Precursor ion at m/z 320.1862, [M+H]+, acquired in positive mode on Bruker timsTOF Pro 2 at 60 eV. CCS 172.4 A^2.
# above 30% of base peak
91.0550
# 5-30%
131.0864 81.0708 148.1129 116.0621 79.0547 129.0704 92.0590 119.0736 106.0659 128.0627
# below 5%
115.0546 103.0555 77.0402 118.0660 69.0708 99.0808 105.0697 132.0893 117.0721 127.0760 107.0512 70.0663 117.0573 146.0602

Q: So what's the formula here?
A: C18H25NO4
Q: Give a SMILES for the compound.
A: CCC(CNC(=O)C1CCOC(C)C1)(C(=O)O)c1ccccc1
